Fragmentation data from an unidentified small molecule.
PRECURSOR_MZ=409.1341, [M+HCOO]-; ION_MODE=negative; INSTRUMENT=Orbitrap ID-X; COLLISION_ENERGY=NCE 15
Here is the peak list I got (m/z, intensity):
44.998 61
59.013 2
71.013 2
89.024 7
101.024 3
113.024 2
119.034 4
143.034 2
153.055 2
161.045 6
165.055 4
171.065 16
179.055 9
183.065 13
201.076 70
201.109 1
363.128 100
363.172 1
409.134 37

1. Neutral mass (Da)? 364.1369
2. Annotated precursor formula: C16H25O12-
3. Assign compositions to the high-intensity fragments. 363.128 C15H23O10-, 201.076 C9H13O5-, 44.998 CHO2-
4. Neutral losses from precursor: CH2O2 (formic acid from the adduct) to 363.128
5. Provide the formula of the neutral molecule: C15H24O10
6. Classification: Organic oxygen compounds / Organooxygen compounds
7. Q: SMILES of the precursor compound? OCC1OC(OC2OCCC3C(O)C4OC4(CO)C23)C(O)C(O)C1O
8. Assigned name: Dihydrocatalpol
